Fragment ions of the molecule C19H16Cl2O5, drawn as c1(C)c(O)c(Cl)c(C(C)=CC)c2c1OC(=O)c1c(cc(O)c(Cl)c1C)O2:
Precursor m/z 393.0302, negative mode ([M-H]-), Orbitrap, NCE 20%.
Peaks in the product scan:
313.0620 28.4 C18H14ClO3-, 329.0566 6.5 C18H14ClO4-, 342.0274 6.0 C18H11ClO5-, 357.0513 24.8 C19H14ClO5-, 393.0281 100.0 C19H15Cl2O5-
